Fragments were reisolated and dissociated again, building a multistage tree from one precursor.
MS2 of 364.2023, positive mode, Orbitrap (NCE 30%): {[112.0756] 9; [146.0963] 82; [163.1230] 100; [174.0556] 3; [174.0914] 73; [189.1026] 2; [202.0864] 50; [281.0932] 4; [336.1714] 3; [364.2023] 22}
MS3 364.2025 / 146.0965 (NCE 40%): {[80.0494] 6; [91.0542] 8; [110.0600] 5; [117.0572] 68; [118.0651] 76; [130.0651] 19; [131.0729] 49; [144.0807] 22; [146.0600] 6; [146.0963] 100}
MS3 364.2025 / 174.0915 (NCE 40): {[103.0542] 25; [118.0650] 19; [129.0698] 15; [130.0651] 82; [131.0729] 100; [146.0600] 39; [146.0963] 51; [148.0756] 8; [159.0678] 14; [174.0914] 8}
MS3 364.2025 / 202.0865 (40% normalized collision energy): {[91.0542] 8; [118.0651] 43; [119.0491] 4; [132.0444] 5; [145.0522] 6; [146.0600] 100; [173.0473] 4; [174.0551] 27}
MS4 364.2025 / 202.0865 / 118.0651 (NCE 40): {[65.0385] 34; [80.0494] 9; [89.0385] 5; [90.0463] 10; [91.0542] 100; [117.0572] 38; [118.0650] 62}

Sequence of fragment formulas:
C22H26N3O2+, minus C12H14N2O2 gives C10H12N+
C22H26N3O2+, minus C11H14N2O gives C11H12NO+
C22H26N3O2+, minus C10H14N2 gives C12H12NO2+, minus C4H4O2 gives C8H8N+
ADDUCT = [M+H]+
FORMULA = C22H25N3O2
SMILES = CCOc1cccc2[nH]cc(CC(=O)NCC3(c4ccccn4)CCC3)c12
